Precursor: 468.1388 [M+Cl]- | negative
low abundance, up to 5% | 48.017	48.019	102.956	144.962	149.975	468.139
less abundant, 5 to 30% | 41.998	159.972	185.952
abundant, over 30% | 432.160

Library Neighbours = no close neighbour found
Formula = C23H29Cl2N3O
Precursor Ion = C23H29Cl3N3O-
Diagnostic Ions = 41.998 = cyanate
Smiles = c1cc(NC(=O)N(Cc2ccccc2)C2CCN(CCCC)CC2)cc(Cl)c1Cl
Name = NAcM-OPT
Instrument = Orbitrap ID-X, MSn scans merged into one pseudo-MS2
Collision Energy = stepped or merged NCE 15/20/40/60
